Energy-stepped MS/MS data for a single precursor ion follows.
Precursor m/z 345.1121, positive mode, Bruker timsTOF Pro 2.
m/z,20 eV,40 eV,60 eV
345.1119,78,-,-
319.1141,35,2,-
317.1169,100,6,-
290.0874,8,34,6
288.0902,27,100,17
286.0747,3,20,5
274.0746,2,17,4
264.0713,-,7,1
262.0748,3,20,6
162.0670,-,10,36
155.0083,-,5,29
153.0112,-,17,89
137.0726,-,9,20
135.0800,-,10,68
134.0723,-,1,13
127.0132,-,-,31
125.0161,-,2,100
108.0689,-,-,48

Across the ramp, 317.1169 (C16H18ClN4O+) is the base peak at the low end and 125.0161 (C7H6Cl+) at the high end.
- What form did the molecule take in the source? [M+H]+
- Chemical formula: C17H17ClN4O2
- State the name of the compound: 3-chloro-2-methyl-N-[6-(3-oxopiperazin-1-yl)pyridin-3-yl]benzamide
- Best-matching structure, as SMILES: Cc1c(Cl)cccc1C(=O)Nc1ccc(N2CCNC(=O)C2)nc1
